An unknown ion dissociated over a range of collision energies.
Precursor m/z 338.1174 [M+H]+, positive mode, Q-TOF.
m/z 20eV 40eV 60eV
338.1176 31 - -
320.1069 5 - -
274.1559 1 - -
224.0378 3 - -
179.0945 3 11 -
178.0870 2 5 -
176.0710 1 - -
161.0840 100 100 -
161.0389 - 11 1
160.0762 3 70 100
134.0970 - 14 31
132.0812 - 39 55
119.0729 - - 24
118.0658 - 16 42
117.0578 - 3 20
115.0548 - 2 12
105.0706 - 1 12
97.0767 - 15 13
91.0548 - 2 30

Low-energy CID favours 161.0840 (C10H11NO+), whereas high-energy CID favours 160.0762 (C10H10NO+).
Key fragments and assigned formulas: 179.0945 C10H13NO2+, 161.0840 C10H11NO+, 160.0762 C10H10NO+, 134.0970 C9H12N+, 132.0812 C9H10N+, 119.0729 C8H9N+, 118.0658 C8H8N+, 117.0578 C8H7N+. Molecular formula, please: C15H19N3O4S. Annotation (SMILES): Cc1cnn(C)c1S(=O)(=O)N(C)c1cccc(CCC(=O)O)c1.
